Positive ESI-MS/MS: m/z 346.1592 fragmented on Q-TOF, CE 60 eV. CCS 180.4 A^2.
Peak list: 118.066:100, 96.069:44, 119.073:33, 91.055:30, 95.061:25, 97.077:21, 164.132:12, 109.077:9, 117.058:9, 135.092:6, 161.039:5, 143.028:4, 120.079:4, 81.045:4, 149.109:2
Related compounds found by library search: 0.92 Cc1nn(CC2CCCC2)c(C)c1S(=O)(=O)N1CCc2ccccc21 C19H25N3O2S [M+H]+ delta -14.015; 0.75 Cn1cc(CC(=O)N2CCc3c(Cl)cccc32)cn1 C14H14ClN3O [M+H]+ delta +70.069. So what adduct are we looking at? [M+H]+. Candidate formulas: C16H17F2N7 (+1.7 ppm), C18H23N3O2S (+2.4 ppm), C16H25FNO4P (+4.1 ppm), C12H26Cl2FN5O (+6.0 ppm); 58 CHNOPSFCl formulas within 10 ppm. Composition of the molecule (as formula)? C18H23N3O2S. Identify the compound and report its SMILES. Cc1nn(CC2CCC2)c(C)c1S(=O)(=O)N1CCc2ccccc21. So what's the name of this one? 1-{[1-(cyclobutylmethyl)-3,5-dimethyl-1H-pyrazol-4-yl]sulfonyl}-2,3-dihydro-1H-indole.
